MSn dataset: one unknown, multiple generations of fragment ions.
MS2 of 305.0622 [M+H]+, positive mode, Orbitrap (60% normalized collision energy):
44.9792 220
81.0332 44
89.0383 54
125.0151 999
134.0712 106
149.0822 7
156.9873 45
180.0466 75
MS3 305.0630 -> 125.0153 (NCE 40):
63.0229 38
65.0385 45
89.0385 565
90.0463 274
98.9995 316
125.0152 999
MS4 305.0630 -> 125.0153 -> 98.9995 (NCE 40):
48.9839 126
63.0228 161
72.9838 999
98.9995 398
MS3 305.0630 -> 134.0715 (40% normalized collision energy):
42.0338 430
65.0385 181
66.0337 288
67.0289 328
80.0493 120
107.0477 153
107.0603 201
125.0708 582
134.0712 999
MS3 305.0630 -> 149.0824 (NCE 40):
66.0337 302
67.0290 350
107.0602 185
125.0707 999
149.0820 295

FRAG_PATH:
C14H14ClN4S+ -(C7H8N4S)-> C7H6Cl+ -(C2H2)-> C5H4Cl+
C14H14ClN4S+ -(C7H5ClS)-> C7H9N4+
{"formula": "C14H13ClN4S", "smiles": "Cc1cc(C)n2c(SCc3ccccc3Cl)nnc2n1"}
